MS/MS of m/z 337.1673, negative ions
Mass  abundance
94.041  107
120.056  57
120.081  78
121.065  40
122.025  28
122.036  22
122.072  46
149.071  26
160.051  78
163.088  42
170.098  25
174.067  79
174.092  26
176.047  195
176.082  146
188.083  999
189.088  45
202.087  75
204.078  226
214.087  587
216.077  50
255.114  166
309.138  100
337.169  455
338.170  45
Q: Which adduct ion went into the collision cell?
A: [M-H]-
Q: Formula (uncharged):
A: C19H22N4O2
Q: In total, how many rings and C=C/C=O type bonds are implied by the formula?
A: 11
Q: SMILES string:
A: CCc1ccccc1N1CC(C(=O)N2CCCc3n[nH]cc32)CC1=O
Q: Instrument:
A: Bruker timsTOF Pro 2
Q: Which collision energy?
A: 40 eV
Q: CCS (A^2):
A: 187.4
